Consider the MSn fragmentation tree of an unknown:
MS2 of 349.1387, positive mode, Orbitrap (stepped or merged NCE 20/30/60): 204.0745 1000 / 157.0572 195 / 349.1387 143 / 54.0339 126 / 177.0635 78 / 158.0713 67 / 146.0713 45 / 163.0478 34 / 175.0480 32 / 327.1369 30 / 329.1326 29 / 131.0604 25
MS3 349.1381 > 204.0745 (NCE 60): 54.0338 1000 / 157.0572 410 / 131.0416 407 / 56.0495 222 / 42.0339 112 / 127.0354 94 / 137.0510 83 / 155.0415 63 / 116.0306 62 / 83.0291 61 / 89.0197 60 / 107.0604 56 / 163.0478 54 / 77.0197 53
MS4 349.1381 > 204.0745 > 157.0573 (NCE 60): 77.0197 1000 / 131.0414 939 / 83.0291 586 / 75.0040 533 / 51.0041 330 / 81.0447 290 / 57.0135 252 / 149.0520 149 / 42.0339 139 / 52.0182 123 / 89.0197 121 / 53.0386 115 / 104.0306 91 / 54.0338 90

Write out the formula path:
C16H16F3N6+ -(C8H7N3)-> C8H9F3N3+ -(CH2FN)-> C7H7F2N2+
{"adduct": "[M+H]+", "formula": "C16H15F3N6", "smiles": "FC(F)(F)c1cc2n(n1)CCN(Cc1nncn1-c1ccccc1)C2"}
